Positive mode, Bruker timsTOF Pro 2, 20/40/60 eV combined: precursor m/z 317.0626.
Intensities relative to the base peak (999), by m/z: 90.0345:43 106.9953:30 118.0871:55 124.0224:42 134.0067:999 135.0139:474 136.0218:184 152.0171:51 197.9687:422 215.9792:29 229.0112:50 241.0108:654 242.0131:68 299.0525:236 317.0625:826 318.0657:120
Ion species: [M+H]+
Formula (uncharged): C12H16N2O4S2
Predicted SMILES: CN(CC(CO)CO)S(=O)(=O)c1cnc2ccsc2c1
